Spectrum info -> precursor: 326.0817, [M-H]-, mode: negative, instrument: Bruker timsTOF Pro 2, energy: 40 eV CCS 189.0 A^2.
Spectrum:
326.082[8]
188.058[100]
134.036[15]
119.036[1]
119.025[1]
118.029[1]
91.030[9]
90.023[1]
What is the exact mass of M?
327.0887
What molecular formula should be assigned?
C16H14ClN5O
Give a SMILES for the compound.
O=C(NC1CC(c2ccc(Cl)cc2)C1)c1cnc2[nH]nnc2c1
